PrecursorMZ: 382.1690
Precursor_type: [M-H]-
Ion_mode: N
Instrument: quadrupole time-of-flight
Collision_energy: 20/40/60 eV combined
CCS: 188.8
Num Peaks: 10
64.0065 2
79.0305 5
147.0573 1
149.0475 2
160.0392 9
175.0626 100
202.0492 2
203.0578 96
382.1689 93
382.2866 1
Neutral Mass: 383.1758
Precursor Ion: C20H21FN5O2-
Fragments: 203.0578 C9H7N4O2-, 175.0626 C8H7N4O-
Formula: C20H22FN5O2
Rdbe: 12
Groups: amide; benzene ring; piperidine; pyrazole; pyrimidine; aryl fluoride
Smiles: c1cc(C2CCN(C(=O)CCc3nc4c(cnn4C)c(=O)[nH]3)CC2)ccc1F
